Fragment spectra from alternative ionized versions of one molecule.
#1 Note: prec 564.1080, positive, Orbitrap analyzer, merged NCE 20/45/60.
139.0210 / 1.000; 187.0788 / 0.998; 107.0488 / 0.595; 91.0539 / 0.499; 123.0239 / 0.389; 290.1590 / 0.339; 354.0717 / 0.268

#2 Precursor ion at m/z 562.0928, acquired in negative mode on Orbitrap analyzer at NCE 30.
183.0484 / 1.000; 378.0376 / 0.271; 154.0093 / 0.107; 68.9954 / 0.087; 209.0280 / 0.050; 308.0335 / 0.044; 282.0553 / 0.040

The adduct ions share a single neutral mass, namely 563.1007 from 564.1080 as [M+H]+; 563.1001 from 562.0928 as [M-H]-.
{"formula": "C25H20F7NO4S", "fragments": "from the [M-H]- precursor, 308.0335 C15H6F4NO2-; 282.0553 C14H8F4NO-; 209.0280 C10H9O3S-; 183.0484 C9H11O2S-; 68.9954 CF3-", "class": "Biphenyls and derivatives", "smiles": "CCS(=O)(=O)c1ccc(CC(=O)Nc2ccc(-c3ccc(C(O)(C(F)(F)F)C(F)(F)F)cc3F)cc2)cc1"}
